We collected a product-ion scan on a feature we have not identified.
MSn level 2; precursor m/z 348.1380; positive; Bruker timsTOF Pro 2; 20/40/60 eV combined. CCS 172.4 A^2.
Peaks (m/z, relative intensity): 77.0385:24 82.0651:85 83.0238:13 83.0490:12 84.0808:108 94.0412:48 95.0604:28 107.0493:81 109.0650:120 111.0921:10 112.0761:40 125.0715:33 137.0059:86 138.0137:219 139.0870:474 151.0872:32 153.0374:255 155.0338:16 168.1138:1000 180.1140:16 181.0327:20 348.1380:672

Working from [M+H]+: M = 348.1380 - 1.0073 = 347.1307 Da.
70 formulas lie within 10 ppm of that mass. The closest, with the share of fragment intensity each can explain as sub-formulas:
C15H15F2N7O +0.3 ppm, 100%
C17H21N3O3S +1.0 ppm, 100%
C14H22FN3O4S -2.3 ppm, 100%
C15H26NO4PS -3.7 ppm, 100%
Coverage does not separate C17H21N3O3S from C15H15F2N7O; the formula is C17H21N3O3S (+1.0 ppm, RDBE 9).
Main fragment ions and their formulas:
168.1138 C8H14N3O+, loss of C9H8O2S
153.0374 C8H9OS+, loss of C9H13N3O2
139.0870 C7H11N2O+, loss of C10H11NO2S
137.0059 C7H5OS+, loss of C10H17N3O2
109.0650 C7H9O+, loss of C10H13N3O2S
84.0808 C5H10N+, loss of C12H12N2O3S; tetrahydropyridinium (piperidine type)
82.0651 C5H8N+, loss of C12H14N2O3S
The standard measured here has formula C17H21N3O3S and structure COc1cccc(SCC(=O)N2CCCC(c3nc(C)no3)C2)c1.
